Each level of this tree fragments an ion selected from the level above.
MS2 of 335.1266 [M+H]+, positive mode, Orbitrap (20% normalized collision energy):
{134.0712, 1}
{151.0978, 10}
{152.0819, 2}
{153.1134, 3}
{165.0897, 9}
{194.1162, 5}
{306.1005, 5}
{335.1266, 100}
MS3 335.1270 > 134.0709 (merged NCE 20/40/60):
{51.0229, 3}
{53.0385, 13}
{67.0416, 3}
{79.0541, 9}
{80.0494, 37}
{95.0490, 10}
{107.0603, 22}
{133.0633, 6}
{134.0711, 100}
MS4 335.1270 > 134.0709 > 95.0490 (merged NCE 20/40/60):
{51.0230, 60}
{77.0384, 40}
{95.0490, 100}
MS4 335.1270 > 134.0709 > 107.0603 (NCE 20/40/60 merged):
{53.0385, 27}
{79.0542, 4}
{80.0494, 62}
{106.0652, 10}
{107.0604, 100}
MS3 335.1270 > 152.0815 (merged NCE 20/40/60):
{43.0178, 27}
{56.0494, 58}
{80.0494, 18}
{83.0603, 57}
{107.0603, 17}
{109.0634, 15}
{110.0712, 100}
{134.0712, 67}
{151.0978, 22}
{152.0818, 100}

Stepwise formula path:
C16H20ClN4O2+ -(C9H12ClNO2)-> C7H8N3+ -(CHN)-> C6H7N2+
C16H20ClN4O2+ -(C9H10ClNO)-> C7H10N3O+
{"formula": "C16H19ClN4O2", "smiles": "Cc1cc(Cl)ccc1OCC(=O)Nc1cn[nH]c1C1CCNC1"}
